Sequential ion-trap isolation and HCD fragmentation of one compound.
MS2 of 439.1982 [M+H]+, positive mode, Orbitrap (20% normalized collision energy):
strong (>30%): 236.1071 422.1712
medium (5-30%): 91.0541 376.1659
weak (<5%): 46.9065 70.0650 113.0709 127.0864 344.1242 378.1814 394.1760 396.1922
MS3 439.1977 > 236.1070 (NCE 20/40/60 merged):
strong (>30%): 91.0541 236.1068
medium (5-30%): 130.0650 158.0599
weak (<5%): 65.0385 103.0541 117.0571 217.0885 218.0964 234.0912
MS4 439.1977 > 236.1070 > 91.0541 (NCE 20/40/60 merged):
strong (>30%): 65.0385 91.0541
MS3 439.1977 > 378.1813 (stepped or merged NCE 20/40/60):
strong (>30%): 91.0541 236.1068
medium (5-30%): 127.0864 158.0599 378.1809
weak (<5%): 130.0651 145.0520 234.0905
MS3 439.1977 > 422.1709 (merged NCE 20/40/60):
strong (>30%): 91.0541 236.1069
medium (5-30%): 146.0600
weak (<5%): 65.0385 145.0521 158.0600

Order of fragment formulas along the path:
C23H27N4O5+ -(C7H13N3O4)-> C16H14NO+ -(C9H7NO)-> C7H7+
C23H27N4O5+ -(CH3NO2)-> C22H24N3O3+
C23H27N4O5+ -(H3N)-> C23H24N3O5+
FORMULA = C23H26N4O5
SMILES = NC(=O)NCCCC(NC(=O)Cn1ccc2cc(OCc3ccccc3)ccc21)C(=O)O
NAME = EiM08-11065
